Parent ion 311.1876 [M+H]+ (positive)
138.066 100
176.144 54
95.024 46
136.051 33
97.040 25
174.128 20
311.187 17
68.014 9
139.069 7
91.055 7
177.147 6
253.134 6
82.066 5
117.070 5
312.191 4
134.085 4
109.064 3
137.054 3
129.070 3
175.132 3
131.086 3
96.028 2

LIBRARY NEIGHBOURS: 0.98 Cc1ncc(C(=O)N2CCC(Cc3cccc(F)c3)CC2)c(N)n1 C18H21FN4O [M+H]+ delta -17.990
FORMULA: C18H22N4O
PRECURSOR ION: C18H23N4O+
FRAGMENTS: 176.144 C12H18N+; 174.128 C12H16N+; 138.066 C6H8N3O+; 136.051 C6H6N3O+; 117.070 C9H9+; 91.055 C7H7+; 82.066 C5H8N+; 68.014 C3H2NO+
DIAGNOSTIC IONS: 91.055 = benzyl/tropylium
GROUPS: amide; benzene ring; piperidine; pyrimidine
SMILES: Cc1ncc(C(=O)N2CCC(Cc3ccccc3)CC2)c(N)n1
INSTRUMENT: Bruker timsTOF Pro 2
COLLISION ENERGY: 40 eV
CCS: 183.0
